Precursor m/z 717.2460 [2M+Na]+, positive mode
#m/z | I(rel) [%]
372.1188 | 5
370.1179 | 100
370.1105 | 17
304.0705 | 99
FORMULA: C20H17N3O3
PRECURSOR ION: C40H34N6NaO6+
RDBE: 14
SMILES: O=C(CN1C(=O)C2C3C=CC(C3)C2C1=O)Nc1ccc2ccccc2n1
INSTRUMENT: Bruker timsTOF Pro 2
COLLISION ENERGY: 40 eV
CCS: 259.3
